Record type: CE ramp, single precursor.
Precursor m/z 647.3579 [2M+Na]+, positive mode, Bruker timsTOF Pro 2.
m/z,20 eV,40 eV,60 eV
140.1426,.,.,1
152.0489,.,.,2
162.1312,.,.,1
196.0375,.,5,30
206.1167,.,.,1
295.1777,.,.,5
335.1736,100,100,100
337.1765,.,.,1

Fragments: 335.1736 C19H24N2NaO2+
Formula: C19H24N2O2
Smiles: CC(C)CC1(CO)CCCN1C(=O)c1nccc2ccccc12
Name: [1-(isoquinoline-1-carbonyl)-2-(2-methylpropyl)pyrrolidin-2-yl]methanol
